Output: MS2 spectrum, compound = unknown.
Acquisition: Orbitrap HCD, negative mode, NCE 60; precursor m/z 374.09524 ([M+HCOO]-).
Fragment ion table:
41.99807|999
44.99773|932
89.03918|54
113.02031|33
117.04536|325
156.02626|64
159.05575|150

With [M+HCOO]- as the ion type, we get M = 374.09524 - 44.9982 = 329.0970.
Accurate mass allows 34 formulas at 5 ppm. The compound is C17H13F2N3O2 (-1.7 ppm, 12 rings plus double bonds).
Here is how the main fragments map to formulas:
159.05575 C9H7N2O-, loss of C9H7F2NO3
156.02626 C7H4F2NO-, loss of C11H10N2O3
117.04536 C7H5N2-, loss of C11H9F2NO4
113.02031 C6H3F2-, loss of C12H11N3O4
41.99807 CNO-, loss of C17H14F2N2O3; cyanate
Cleavage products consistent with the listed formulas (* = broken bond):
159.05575 *Cc1nnc(-c2ccccc2)o1
156.02626 *NC(=O)c1ccc(F)c(F)c1
113.02031 *c1ccc(F)c(F)c1
Formula C17H13F2N3O2 - structure O=C(NCCc1nnc(-c2ccccc2)o1)c1ccc(F)c(F)c1.
